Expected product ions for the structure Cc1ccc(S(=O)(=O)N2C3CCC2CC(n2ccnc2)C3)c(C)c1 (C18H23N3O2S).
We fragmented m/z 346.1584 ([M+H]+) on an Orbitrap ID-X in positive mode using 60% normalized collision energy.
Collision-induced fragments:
+++, 30-100%: m/z 105.0695 [C8H9+], 123.0801, 133.0757 [C8H9N2+]
++, 5-30%: m/z 69.0443 [C3H5N2+], 79.0538 [C6H7+], 103.0539 [C8H7+], 108.0804 [C7H10N+], 169.0318 [C8H9O2S+]
+, 0-5%: m/z 80.0491 [C5H6N+], 91.0539 [C7H7+], 95.0488
